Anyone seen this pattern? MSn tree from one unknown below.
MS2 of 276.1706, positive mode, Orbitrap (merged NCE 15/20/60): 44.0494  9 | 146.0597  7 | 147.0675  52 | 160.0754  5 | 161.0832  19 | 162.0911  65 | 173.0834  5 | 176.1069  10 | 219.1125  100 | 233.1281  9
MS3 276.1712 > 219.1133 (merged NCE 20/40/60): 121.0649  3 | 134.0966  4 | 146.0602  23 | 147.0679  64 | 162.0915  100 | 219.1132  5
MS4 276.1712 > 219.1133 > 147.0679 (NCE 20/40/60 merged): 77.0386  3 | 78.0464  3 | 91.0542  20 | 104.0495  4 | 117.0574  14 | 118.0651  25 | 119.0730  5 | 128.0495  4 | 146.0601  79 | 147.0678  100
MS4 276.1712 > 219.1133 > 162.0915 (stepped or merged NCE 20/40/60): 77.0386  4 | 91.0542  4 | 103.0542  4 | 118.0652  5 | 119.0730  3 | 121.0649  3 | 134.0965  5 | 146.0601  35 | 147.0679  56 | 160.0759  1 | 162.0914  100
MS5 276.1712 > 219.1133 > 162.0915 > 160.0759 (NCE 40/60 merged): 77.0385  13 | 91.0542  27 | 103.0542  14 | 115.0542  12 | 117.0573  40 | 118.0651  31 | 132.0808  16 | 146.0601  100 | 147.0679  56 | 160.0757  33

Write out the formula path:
C15H22N3O2+ -(C3H7N)-> C12H15N2O2+ -(C3H6NO)-> C9H9NO+
C15H22N3O2+ -(C3H7N)-> C12H15N2O2+ -(C2H3NO)-> C10H12NO+ -(H2)-> C10H10NO+
By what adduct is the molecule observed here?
[M+H]+
MolecularFormula:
C15H21N3O2
What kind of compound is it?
Organoheterocyclic compounds > Indoles and derivatives > Pyrroloindoles
To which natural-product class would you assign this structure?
Alkaloids > Tryptophan alkaloids
Compound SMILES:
CNC(=O)Oc1ccc2c(c1)C1(C)CCN(C)C1N2C
Name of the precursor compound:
physostigmine
